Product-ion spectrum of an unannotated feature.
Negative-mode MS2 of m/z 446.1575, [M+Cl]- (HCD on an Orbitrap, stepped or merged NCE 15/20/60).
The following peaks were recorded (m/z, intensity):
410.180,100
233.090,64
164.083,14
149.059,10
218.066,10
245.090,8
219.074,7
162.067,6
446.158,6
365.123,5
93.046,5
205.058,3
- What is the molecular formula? C22H23F2N5O
- Give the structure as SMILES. CN(C)C(=O)c1cccnc1N1CCC(c2ncc(-c3ccc(F)c(F)c3)[nH]2)CC1
